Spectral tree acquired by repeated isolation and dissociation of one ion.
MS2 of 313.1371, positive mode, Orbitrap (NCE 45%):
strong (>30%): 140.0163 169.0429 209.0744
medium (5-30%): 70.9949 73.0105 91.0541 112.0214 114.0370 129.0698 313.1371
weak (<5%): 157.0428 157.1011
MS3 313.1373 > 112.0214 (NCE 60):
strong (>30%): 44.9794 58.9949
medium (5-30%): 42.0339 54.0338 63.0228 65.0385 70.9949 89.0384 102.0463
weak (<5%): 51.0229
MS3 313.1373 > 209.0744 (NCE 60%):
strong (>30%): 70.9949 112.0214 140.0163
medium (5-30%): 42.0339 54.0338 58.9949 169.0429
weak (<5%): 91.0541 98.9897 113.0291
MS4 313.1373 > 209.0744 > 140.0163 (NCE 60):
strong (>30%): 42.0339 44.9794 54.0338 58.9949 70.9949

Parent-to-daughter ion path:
C18H21N2OS+ -(C13H15NO)-> C5H6NS+
C18H21N2OS+ -(C8H8)-> C10H13N2OS+ -(C4H7N)-> C6H6NOS+
Which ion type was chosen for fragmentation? [M+H]+
Q: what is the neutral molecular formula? C18H20N2OS
Propose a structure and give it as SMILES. c1(C)nc(C)sc1C(=O)N1CC2(CC(c3ccccc3)C2)C1
